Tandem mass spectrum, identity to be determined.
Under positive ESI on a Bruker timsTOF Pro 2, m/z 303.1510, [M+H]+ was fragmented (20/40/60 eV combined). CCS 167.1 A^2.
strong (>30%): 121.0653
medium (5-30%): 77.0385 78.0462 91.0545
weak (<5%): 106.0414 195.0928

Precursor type [M+H]+; M(neutral) = 303.1510 - 1.0073 = 302.1437 Da.
formula_candidates=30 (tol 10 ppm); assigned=C17H19FN2O2; error=+2.2 ppm; rdbe=9
Candidate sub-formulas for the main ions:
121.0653 C8H9O+, loss of C9H11FN2O; methoxybenzyl
91.0545 C7H7+, loss of C10H13FN2O2; benzyl/tropylium
78.0462 C6H6+, loss of C11H14FN2O2
77.0385 C6H5+, loss of C11H15FN2O2; phenyl
Suggested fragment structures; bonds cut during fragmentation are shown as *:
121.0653 *Cc1ccc(OC)cc1
Structure: COc1ccc(CN(C)C(=O)NCc2ccccc2F)cc1 (C17H19FN2O2).
